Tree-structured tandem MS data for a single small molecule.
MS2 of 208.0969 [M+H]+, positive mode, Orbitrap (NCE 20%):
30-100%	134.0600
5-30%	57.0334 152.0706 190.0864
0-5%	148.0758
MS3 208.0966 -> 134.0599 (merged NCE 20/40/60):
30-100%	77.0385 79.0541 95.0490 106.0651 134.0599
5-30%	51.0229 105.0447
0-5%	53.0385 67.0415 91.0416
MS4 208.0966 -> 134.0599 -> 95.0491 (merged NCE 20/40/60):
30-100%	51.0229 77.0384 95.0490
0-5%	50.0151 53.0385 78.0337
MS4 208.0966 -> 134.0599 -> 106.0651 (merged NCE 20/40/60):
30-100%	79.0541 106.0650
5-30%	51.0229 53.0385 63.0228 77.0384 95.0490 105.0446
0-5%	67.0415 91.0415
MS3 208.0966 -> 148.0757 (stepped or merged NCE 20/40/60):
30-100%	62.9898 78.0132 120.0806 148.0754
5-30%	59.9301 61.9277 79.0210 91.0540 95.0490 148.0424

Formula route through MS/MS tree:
C11H14NO3+ -(C3H6O2)-> C8H8NO+ -(C2HN)-> C6H7O+
C11H14NO3+ -(C3H6O2)-> C8H8NO+ -(CO)-> C7H8N+
C11H14NO3+ -(C2H4O2)-> C9H10NO+
- What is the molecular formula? C11H13NO3
- In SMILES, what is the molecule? CCC(=O)Nc1ccc(C)cc1C(=O)O
